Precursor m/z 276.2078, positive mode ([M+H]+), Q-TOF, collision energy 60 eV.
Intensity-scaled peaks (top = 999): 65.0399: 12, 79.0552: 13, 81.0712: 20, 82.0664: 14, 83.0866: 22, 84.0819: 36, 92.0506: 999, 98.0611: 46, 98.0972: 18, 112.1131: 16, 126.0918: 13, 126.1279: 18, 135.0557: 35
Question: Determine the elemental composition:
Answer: C16H25N3O
Question: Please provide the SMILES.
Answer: CC(C)(C)CC1CCCN1C(=O)NCc1ccccn1
